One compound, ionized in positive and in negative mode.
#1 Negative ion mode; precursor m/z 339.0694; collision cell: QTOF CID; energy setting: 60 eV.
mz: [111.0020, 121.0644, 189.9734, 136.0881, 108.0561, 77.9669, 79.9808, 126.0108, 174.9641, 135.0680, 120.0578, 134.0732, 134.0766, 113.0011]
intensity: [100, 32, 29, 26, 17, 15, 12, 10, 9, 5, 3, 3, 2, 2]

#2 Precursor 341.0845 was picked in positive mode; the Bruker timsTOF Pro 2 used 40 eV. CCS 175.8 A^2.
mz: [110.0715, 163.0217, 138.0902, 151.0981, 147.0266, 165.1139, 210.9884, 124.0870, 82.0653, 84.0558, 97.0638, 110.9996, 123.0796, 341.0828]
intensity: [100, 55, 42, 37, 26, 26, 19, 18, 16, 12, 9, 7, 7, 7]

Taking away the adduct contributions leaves 340.0767 from 339.0694 as [M-H]-, 340.0772 from 341.0845 as [M+H]+.
{"formula": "C14H17ClN4O2S", "fragments": "from the [M-H]- precursor, 189.9734 C6H5ClNO2S-; 136.0881 C7H10N3-; 108.0561 C5H6N3-; 79.9808 H2NO2S-; 77.9669 NO2S-", "name": "1-(4-chlorobenzenesulfonyl)-4-(5-methyl-1H-1,2,4-triazol-3-yl)piperidine", "smiles": "Cc1nc(C2CCN(S(=O)(=O)c3ccc(Cl)cc3)CC2)n[nH]1"}
